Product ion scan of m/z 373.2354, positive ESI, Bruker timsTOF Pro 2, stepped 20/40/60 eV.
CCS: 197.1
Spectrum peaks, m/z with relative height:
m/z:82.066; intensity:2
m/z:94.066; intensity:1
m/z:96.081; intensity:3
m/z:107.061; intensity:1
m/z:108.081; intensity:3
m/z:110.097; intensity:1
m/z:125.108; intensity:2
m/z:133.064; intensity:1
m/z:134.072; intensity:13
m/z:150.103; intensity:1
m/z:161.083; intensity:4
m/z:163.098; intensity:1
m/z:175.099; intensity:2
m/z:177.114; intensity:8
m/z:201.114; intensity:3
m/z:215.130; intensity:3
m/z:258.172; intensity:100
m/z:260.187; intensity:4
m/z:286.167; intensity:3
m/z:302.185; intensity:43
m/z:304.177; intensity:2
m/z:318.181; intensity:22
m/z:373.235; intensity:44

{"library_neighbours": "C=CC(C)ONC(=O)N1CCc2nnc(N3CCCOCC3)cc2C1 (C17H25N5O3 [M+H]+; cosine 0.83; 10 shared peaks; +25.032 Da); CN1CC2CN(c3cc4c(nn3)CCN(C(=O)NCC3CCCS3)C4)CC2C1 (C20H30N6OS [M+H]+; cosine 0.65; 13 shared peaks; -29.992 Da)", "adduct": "[M+H]+", "formula": "C19H28N6O2", "precursor_ion": "C19H29N6O2+", "fragments": "318.181 C15H22N6O2+; 258.172 C14H20N5+; 177.114 C9H13N4+; 161.083 C8H9N4+; 134.072 C7H8N3+", "smiles": "C=CC(C)ONC(=O)N1CCc2nnc(N3CC4CN(C)CC4C3)cc2C1"}
